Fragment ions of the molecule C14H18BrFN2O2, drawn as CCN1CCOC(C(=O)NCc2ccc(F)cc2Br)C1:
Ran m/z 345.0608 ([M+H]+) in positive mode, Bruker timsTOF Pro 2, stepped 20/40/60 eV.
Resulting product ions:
98.059	999	C5H8NO+
120.081	239
156.132	497
156.138	502
